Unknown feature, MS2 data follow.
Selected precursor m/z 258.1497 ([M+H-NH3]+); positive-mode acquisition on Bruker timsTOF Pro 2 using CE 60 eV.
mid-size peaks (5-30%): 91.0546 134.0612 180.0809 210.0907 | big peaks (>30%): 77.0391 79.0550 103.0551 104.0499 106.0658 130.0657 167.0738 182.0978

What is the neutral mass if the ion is [M+H-NH3]+? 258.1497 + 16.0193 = 274.1690 Da.
Within 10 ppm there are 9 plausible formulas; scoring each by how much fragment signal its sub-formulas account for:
C9H22N8S +0.6 ppm, 67%
C13H23FN2O3 -1.1 ppm, 46%
C16H22N2O2 +3.1 ppm, 92%
C11H23ClN6 +6.2 ppm, 56%
C9H19FN8O +8.7 ppm, 89%
Selected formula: C16H22N2O2 (error +3.1 ppm, RDBE 7).
My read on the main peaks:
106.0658 C7H8N+, loss of C9H12O2
104.0499 C7H6N+, loss of C9H14O2
103.0551 C8H7+, loss of C8H13NO2
79.0550 C6H7+, loss of C10H13NO2
77.0391 C6H5+, loss of C10H15NO2; phenyl
The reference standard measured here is 2-(3-cyclopropyl-3-methylbutanamido)-6-methylbenzamide, C16H22N2O2, Cc1cccc(NC(=O)CC(C)(C)C2CC2)c1C(N)=O.
